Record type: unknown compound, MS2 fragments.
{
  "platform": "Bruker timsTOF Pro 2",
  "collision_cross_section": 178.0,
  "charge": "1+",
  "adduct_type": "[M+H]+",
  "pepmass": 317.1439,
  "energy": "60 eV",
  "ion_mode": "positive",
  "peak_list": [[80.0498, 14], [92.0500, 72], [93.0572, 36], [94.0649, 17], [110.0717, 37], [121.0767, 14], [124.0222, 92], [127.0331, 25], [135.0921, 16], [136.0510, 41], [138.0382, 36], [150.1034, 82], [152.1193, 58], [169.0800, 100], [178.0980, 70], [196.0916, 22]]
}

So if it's [M+H]+, the molecule itself is 317.1439 - 1.0073 = 316.1366 Da.
formula_candidates=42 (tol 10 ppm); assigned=C16H20N4OS; error=+2.7 ppm; rdbe=9
Observed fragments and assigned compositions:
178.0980 C9H12N3O+, loss of C7H9NS
152.1193 C8H14N3+, loss of C8H7NOS
150.1034 C8H12N3+, loss of C8H9NOS
138.0382 C7H8NS+, loss of C9H13N3O
136.0510 C6H6N3O+, loss of C10H15NS
124.0222 C6H6NS+, loss of C10H15N3O
110.0717 C5H8N3+, loss of C11H13NOS
93.0572 C6H7N+, loss of C10H14N3OS
92.0500 C6H6N+, loss of C10H15N3OS
Bond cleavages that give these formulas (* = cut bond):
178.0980 *C(=O)Nc1c2c(nn1C)CCCC2
152.1193 *Nc1c2c(nn1C)CCCC2
150.1034 *Nc1c2c(nn1C)CCCC2
138.0382 *CSCc1ccccn1
So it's Cn1nc2c(c1NC(=O)CSCc1ccccn1)CCCC2, which fits C16H20N4OS.
